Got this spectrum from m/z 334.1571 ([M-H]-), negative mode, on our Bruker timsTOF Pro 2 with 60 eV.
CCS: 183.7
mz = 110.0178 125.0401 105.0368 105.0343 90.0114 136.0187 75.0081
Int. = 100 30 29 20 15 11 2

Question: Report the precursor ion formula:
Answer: C17H21FN3O3-
Question: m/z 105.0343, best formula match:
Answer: C7H5O-
Question: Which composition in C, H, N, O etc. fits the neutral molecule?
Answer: C17H22FN3O3
Question: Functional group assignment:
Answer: methoxy; urea; benzene ring; aryl fluoride
Question: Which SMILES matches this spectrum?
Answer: COc1ccc(C(C)NC(=O)N(C)Cc2c(C)noc2C)cc1F
Question: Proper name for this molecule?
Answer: 3-[(3,5-dimethyl-1,2-oxazol-4-yl)methyl]-1-[1-(3-fluoro-4-methoxyphenyl)ethyl]-3-methylurea
